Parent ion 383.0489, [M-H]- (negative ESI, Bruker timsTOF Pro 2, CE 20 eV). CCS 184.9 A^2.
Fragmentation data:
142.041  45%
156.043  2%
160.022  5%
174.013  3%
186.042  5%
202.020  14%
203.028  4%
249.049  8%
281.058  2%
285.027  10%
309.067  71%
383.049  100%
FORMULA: C17H13ClN6OS
SMILES: O=C(CSc1nc2ccccc2c2nnnn12)NCc1ccccc1Cl
